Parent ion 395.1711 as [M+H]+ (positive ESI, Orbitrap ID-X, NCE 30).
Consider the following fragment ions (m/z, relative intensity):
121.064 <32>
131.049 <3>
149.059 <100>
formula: C21H22N4O4
smiles: CCOc1ccccc1C(=O)N1CCC(n2c(=O)[nH]c3ncccc3c2=O)CC1
